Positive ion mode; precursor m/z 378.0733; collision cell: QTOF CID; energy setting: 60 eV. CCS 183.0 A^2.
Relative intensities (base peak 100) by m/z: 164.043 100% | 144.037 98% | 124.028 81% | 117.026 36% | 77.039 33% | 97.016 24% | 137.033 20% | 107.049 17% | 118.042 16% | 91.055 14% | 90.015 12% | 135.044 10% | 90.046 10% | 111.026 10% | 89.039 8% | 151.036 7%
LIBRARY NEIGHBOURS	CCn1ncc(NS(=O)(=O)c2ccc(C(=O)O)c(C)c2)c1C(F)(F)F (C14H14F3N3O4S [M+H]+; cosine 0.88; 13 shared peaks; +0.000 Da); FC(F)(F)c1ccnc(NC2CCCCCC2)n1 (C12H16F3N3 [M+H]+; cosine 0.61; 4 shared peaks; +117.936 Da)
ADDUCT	[M+H]+
FORMULA	C14H14F3N3O4S
PRECURSOR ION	C14H15F3N3O4S+
GROUPS	carboxylic acid; sulfonamide; benzene ring; pyrazole; trifluoromethyl
NAME	4-{[1-ethyl-5-(trifluoromethyl)-1H-pyrazol-4-yl]sulfamoyl}-3-methylbenzoic acid
SMILES	CCn1ncc(NS(=O)(=O)c2ccc(C(=O)O)cc2C)c1C(F)(F)F
